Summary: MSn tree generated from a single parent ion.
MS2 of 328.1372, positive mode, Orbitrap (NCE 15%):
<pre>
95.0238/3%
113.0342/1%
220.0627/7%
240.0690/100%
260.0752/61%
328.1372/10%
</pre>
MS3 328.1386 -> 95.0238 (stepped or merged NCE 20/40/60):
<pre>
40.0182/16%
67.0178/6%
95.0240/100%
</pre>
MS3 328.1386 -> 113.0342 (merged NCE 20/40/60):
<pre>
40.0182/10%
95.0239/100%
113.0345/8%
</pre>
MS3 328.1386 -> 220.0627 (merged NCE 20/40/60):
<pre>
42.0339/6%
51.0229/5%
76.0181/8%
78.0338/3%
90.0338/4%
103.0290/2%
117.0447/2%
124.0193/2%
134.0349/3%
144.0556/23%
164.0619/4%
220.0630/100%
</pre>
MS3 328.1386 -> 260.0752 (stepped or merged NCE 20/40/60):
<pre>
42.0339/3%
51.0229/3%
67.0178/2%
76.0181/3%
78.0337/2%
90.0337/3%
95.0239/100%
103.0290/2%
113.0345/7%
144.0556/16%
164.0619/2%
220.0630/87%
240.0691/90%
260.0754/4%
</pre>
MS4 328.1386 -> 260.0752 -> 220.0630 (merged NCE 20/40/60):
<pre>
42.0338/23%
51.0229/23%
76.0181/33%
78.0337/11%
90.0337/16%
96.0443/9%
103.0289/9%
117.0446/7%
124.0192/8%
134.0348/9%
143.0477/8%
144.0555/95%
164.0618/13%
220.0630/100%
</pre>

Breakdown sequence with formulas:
C14H17F3N5O+ -(C10H14F3N3)-> C4H3N2O+
C14H17F3N5O+ -(C5H10F2)-> C9H7FN5O+
C14H17F3N5O+ -(C5H8)-> C9H9F3N5O+ -(F2H2)-> C9H7FN5O+
Anyone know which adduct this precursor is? [M+H]+
Molecular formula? C14H16F3N5O
Top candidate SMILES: Cn1cc(NC(=O)c2ccnn2C2CCCC2)c(C(F)(F)F)n1
